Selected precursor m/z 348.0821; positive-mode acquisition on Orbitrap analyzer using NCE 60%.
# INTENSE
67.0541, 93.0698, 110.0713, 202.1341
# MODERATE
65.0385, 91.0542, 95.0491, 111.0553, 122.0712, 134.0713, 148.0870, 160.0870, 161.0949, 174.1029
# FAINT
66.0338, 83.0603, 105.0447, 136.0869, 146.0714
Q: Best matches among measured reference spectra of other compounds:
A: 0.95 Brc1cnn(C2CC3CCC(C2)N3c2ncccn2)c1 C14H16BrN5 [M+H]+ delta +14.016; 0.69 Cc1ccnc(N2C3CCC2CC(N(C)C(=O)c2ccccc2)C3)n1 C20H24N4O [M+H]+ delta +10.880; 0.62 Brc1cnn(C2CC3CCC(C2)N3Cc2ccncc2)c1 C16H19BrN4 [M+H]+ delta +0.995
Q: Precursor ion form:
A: [M+H]+
Q: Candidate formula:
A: C15H18BrN5
Q: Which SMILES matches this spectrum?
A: Cc1cncc(N2C3CCC2CC(n2cc(Br)cn2)C3)n1
